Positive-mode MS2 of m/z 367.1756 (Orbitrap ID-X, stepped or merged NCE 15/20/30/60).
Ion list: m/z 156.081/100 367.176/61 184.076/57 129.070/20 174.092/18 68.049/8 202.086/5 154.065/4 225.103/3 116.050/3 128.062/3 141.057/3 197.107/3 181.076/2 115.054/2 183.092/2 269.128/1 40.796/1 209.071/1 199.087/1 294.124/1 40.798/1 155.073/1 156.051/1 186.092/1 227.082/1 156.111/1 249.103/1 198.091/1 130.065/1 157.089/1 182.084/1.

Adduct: [M+H]+
Formula: C20H22N4O3
Smiles: CCc1nnc(C2CC(O)CN2C(=O)c2cc3ccc(C)cc3nc2C)o1
Name: (3R,5R)-1-(2,7-dimethylquinoline-3-carbonyl)-5-(5-ethyl-1,3,4-oxadiazol-2-yl)pyrrolidin-3-ol
